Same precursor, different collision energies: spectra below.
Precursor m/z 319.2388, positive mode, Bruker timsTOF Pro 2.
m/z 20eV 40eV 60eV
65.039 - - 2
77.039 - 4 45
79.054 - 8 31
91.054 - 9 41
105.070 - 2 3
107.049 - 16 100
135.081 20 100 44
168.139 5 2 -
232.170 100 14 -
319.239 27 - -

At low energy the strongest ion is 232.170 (C15H22NO+), but at high energy 107.049 (C7H7O+) outgrows it.
1. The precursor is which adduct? [M+H]+
2. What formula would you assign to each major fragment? 232.170 C15H22NO+, 135.081 C9H11O+, 107.049 C7H7O+, 91.054 C7H7+, 79.054 C6H7+, 77.039 C6H5+
3. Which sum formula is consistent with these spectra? C19H30N2O2
4. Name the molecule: 1-{[(3-ethoxyphenyl)methyl]amino}-N-propylcyclohexane-1-carboxamide
5. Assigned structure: CCCNC(=O)C1(NCc2cccc(OCC)c2)CCCCC1
